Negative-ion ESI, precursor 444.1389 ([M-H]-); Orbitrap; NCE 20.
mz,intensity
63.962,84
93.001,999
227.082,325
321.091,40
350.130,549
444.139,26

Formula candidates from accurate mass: C23H25F2N3S2 (+0.9 ppm), C17H33ClNO6PS (+1.6 ppm), C22H24FN3O4S (-2.2 ppm), C14H26ClF2N7O3S (-2.8 ppm), C14H25F2N5O7S (+4.3 ppm); 112 CHNOPSFCl formulas within 5 ppm
Formula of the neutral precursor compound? C22H24FN3O4S
Peak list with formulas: 350.130 C20H17FN3O2-; 321.091 C15H17N2O4S-; 227.082 C13H11N2O2-; 93.001 C2H5O2S-; 63.962 O2S-
Tentative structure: CCS(=O)(=O)N1CCCc2cc(NC(=O)C3CC(=O)N(c4ccc(F)cc4)C3)ccc21
